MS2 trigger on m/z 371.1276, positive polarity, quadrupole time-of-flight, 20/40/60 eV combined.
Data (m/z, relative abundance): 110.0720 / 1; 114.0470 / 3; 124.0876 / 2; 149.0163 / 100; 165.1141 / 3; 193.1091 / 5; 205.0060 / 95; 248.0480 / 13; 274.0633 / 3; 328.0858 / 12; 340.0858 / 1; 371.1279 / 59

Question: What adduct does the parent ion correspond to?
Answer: [M+H]+
Question: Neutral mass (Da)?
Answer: 370.1197
Question: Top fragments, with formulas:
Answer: 248.0480 C13H11ClNO2+, 205.0060 C11H6ClO2+, 149.0163 C9H6Cl+
Question: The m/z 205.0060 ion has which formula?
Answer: C11H6ClO2+
Question: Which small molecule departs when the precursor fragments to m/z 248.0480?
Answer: C6H9N3
Question: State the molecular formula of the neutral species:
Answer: C19H19ClN4O2
Question: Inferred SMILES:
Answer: Cn1cc(N2CCN(C(=O)c3ccc(-c4ccccc4Cl)o3)CC2)cn1
